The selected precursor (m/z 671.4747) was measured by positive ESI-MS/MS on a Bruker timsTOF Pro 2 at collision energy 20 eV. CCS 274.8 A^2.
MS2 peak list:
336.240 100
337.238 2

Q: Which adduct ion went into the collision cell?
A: [2M+H]+
Q: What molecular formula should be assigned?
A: C17H29N5O2
